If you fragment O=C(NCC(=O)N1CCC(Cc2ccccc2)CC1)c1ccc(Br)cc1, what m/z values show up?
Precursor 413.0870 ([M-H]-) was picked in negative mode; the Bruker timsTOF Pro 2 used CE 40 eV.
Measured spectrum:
S (above 30% of base peak) | 237.951; 193.961; 78.920
M (5-30%) | 413.089
W (below 5%) | 154.949
Ion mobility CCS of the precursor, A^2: 193.5
